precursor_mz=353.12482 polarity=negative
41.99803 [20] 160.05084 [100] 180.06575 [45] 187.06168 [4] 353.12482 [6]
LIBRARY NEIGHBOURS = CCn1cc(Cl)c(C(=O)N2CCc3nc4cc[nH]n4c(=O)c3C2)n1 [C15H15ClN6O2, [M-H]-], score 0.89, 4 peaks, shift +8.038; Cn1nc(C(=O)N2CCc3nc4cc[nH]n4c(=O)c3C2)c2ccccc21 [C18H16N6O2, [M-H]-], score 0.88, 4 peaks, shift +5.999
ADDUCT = [M-H]-
NEUTRAL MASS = 354.1328
CANDIDATE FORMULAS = C10H22N6O6S (-0.2 ppm), C18H18N4O4 (-2.0 ppm), C9H17F3N10S (+3.0 ppm); 40 CHNOPSFCl formulas within 5 ppm
FORMULA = C18H18N4O4
PRECURSOR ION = C18H17N4O4-
FRAGMENTS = 180.06575 C9H10NO3-, 160.05084 C8H6N3O-, 41.99803 CNO-
DIAGNOSTIC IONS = 41.99803 = cyanate
GROUPS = amide; methoxy; benzene ring; pyrazole; pyrimidine
NAME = 7-(3,5-dimethoxybenzoyl)-5,6,7,8-tetrahydropyrazolo[1,5-a]pyrido[4,3-d]pyrimidin-9(1H)-one
SMILES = O=c1c2c(nc3cc[nH]n13)CCN(C(=O)c1cc(OC)cc(OC)c1)C2
INSTRUMENT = Orbitrap ID-X
COLLISION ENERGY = 45% (normalized)
